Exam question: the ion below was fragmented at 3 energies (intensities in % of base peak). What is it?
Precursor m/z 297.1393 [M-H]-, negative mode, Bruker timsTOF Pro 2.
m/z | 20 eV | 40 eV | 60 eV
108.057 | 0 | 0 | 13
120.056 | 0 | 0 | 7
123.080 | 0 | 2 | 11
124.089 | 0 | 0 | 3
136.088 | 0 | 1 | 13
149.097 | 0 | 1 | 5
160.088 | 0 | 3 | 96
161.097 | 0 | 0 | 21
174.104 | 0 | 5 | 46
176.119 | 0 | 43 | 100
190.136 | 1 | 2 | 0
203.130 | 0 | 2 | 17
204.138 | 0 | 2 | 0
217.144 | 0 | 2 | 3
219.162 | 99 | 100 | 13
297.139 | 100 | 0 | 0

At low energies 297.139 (C13H21N4O2S-) dominates the spectrum; 176.119 (C10H14N3-) does so at high energies.
FORMULA: C13H22N4O2S
SMILES: CC(C)c1n[nH]c(C2CN(S(C)(=O)=O)CC2C2CC2)n1
